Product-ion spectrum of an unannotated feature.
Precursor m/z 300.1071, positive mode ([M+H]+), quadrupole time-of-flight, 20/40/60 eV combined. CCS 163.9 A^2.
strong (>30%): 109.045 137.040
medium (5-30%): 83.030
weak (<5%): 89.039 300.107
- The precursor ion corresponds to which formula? C14H19FNO3S+
- Fragment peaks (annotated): 137.040 C8H6FO+; 109.045 C7H6F+
- Which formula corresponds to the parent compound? C14H18FNO3S
- Annotation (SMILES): Cc1cc(F)ccc1C(=O)N1CCC(C)S(=O)(=O)CC1
